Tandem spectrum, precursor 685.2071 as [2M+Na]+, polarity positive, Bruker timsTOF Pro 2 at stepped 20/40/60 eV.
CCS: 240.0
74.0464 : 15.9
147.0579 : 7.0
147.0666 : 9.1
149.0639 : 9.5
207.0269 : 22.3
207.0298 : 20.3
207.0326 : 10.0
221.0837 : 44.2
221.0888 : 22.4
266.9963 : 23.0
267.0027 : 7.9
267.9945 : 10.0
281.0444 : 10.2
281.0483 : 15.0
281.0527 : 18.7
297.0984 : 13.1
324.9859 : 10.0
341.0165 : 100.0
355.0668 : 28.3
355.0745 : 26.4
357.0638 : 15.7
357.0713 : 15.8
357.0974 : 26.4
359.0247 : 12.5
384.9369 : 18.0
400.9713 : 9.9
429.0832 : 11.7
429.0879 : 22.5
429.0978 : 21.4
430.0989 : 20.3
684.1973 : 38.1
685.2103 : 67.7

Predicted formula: C17H18ClN3O2
Which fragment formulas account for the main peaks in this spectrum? 281.0444 C14H11ClN2NaO+
Candidate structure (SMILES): N(C(=O)CCOCC#C)c1c(C)c(C)nn1-c1ccc(Cl)cc1
